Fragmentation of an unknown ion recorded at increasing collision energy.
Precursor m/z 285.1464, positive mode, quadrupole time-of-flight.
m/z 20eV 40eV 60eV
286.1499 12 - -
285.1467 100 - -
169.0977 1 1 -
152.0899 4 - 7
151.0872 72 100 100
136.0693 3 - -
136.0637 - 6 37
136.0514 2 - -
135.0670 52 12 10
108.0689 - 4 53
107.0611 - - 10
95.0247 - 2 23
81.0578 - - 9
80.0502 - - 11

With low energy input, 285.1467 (C14H17N6O+) is the prominent product ion; with high energy input, 151.0872 (C8H11N2O+) is.
Which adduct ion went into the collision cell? [M+H]+. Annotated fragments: 151.0872 C8H11N2O+; 135.0670 C6H7N4+; 108.0689 C6H8N2+; 107.0611 C6H7N2+; 95.0247 C4H3N2O+. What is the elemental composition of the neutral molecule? C14H16N6O. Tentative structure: c1cc(NC(=O)c2cc(C(C)(C)C)n[nH]2)n2nccc2n1.
